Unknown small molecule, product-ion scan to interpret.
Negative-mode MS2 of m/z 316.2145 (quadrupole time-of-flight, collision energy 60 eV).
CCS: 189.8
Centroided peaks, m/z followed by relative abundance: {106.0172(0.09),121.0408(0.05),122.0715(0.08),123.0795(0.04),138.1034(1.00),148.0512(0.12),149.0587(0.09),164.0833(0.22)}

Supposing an [M-H]- ion, M works out to 316.2145 + 1.0073 = 317.2218 Da.
10 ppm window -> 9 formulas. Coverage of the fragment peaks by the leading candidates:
C17H27N5O +0.7 ppm, 100%
C14H28FN5O2 -2.9 ppm, 85%
C15H32N3O2P -4.5 ppm, 72%
C16H31NO5 +4.9 ppm, 66%
C16H32ClN3O -5.1 ppm, 67%
Going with C17H27N5O here - most fragments fit it, +0.7 ppm off, RDBE 7.
Can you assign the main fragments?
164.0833 C8H10N3O-, loss of C9H16N2
138.1034 C7H12N3-, loss of C10H14N2O
122.0715 C6H8N3-, loss of C11H18N2O
121.0408 C6H5N2O-, loss of C11H21N3
Substructures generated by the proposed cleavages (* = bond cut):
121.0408 *C(=O)Cc1cnn(C)c1
Identity: N-(1,3-di-tert-butyl-1H-pyrazol-5-yl)-2-(1-methyl-1H-pyrazol-4-yl)acetamide, C17H27N5O, structure Cn1cc(CC(=O)Nc2cc(C(C)(C)C)nn2C(C)(C)C)cn1.
